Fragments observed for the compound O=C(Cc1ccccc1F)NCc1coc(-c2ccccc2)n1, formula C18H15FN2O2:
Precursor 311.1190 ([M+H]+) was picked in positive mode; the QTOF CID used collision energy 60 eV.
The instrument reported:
[77.0393,20];[83.0296,7];[102.0469,2] <C8H6+>;[103.0547,100] <C8H7+>;[104.0501,3];[105.0339,6];[109.0453,40] <C7H6F+>;[130.0658,9]
